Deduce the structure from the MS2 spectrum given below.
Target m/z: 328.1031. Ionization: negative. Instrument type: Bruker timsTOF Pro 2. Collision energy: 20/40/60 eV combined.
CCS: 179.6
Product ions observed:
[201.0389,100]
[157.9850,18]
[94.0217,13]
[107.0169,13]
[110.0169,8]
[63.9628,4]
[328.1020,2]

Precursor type [M-H]-; M(neutral) = 328.1031 + 1.0073 = 329.1104 Da.
Taking C15H20FNO4S from the 55 candidates at 10 ppm (+2.0 ppm error, RDBE 6).
So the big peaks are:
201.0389 C9H10FO2S-, loss of C6H9NO2
157.9850 C6H3FO2S-, loss of C9H16NO2
107.0169 C3H7O2S-, loss of C12H12FNO2
94.0217 C6H3F-, loss of C9H16NO4S
63.9628 O2S-, loss of C15H19FNO2
Possible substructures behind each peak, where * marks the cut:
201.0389 *c1cc(S(=O)(=O)C(C)C)ccc1F
157.9850 *c1cc(S(*)(=O)=O)ccc1F
107.0169 *S(=O)(=O)C(C)C
94.0217 *c1ccc(F)c(*)c1
Here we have 2-fluoro-N-(oxan-3-yl)-5-(propane-2-sulfonyl)benzamide, C15H20FNO4S, whose SMILES is c1cc(S(=O)(=O)C(C)C)cc(C(=O)NC2CCCOC2)c1F.
